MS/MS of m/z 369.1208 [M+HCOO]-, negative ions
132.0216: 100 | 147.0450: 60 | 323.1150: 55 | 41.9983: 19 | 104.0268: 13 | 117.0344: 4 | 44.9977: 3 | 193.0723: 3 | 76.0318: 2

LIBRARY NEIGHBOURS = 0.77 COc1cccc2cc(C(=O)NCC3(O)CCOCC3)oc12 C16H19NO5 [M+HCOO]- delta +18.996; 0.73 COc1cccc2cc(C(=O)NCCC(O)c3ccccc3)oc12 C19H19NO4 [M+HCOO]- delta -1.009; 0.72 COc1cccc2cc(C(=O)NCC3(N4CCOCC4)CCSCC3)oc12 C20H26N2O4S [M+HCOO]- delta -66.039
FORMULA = C17H16N4O3
FRAGMENTS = 323.1150 C17H15N4O3-; 147.0450 C9H7O2-; 132.0216 C8H4O2-; 104.0268 C7H4O-; 41.9983 CNO-
GROUPS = amide; methoxy; benzene ring; furan
SMILES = COc1cccc2cc(C(=O)NC3CN(c4cnccn4)C3)oc12
INSTRUMENT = Orbitrap ID-X, MSn scans merged into one pseudo-MS2
COLLISION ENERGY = stepped or merged NCE 15/20/40/60
